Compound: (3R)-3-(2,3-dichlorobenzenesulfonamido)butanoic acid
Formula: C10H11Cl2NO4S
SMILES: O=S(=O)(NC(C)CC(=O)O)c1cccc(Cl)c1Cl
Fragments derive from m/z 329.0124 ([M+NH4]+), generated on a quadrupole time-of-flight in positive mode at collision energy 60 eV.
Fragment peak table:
(74.016 m/z, 27.3)
(108.985 m/z, 92.6)
(144.961 m/z, 100.0)
(172.967 m/z, 28.1)
Collision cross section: 168.1
